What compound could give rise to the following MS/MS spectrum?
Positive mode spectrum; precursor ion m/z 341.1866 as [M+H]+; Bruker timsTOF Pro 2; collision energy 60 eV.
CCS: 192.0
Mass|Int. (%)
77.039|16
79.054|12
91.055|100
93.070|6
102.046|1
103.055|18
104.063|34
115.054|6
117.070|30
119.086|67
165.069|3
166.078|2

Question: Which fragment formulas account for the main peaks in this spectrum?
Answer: 119.086 C9H11+, 104.063 C8H8+, 91.055 C7H7+
Question: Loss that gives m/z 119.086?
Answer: C11H14N2O3
Question: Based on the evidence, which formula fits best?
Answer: C20H24N2O3
Question: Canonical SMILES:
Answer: CCc1ccc(CN(C)C(=O)CNC(=O)COc2ccccc2)cc1
